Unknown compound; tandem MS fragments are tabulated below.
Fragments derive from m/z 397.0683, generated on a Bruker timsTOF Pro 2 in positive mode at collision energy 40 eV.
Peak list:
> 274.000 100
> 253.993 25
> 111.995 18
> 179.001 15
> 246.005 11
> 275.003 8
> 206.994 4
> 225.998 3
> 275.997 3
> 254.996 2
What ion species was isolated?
[M+H]+
Formula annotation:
C17H12ClF3N4O2
Suggested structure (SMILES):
COc1ccccc1NC(=O)c1cnn(-c2ncccc2Cl)c1C(F)(F)F
Compound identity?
1-(3-chloropyridin-2-yl)-N-(2-methoxyphenyl)-5-(trifluoromethyl)-1H-pyrazole-4-carboxamide
